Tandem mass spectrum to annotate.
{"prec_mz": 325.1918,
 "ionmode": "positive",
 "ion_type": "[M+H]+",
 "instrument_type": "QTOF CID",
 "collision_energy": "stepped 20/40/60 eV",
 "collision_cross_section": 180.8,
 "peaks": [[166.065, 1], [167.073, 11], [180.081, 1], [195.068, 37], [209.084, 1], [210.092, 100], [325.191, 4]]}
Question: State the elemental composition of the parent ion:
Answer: C20H25N2O2+
Question: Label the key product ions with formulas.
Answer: 210.092 C14H12NO+; 195.068 C13H9NO+; 167.073 C12H9N+
Question: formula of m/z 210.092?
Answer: C14H12NO+
Question: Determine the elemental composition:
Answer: C20H24N2O2
Question: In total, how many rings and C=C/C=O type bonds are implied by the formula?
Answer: 10
Question: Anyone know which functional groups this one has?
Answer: amide, aniline nitrogen, benzene ring
Question: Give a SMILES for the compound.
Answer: CC(NC(=O)c1ccccc1N(C)c1ccccc1)C1CCCO1
Question: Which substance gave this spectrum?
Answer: 2-[methyl(phenyl)amino]-N-[1-(oxolan-2-yl)ethyl]benzamide
